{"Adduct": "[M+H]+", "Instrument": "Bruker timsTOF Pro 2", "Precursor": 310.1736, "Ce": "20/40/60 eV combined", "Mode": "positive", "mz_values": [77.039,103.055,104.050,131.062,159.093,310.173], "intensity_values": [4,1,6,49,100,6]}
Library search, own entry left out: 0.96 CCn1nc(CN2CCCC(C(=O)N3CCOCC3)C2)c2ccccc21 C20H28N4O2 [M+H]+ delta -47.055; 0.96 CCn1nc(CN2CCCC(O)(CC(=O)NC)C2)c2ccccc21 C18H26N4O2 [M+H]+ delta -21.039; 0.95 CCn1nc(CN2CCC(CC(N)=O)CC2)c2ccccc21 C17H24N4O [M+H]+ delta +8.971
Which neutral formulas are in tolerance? C16H21F2N3O (+3.4 ppm), C19H20FN3 (+7.1 ppm), C15H23N3O4 (-8.2 ppm), C15H29ClFNS (-9.7 ppm); 20 CHNOPSFCl formulas within 10 ppm
Based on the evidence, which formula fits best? C16H21F2N3O
What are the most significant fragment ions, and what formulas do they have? 104.050 C4H7FNO+; 77.039 C3H6FO+
From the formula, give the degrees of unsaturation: 7
Molecular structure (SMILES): CCn1nc(CN2CCC(O)(C(F)F)CC2)c2ccccc21
Compound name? 4-(difluoromethyl)-1-[(1-ethyl-1H-indazol-3-yl)methyl]piperidin-4-ol
